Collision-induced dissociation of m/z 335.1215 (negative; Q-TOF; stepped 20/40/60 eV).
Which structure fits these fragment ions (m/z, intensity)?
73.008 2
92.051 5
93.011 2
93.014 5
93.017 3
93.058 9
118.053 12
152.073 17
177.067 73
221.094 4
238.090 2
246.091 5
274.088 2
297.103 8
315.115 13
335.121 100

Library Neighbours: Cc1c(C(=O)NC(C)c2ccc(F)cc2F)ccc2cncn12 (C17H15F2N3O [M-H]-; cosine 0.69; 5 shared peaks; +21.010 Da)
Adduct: [M-H]-
Neutral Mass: 336.1285
Formula: C17H18F2N2O3
Smiles: COC(=O)c1c(C)[nH]c(C(=O)NC(C)c2ccc(F)cc2F)c1C
